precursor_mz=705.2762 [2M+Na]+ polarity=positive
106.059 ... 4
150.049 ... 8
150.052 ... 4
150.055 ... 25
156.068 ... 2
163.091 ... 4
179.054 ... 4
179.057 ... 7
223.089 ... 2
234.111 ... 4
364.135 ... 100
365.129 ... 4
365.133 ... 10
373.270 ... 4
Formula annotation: C17H21F2NO4
Top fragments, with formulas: 150.055 C8H8NO2+
Elucidated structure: CC(C)C(Oc1ccc(F)cc1F)C(=O)N1CCC(C(=O)O)CC1
Instrument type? Bruker timsTOF Pro 2
CE: 60 eV
Collision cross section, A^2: 258.1
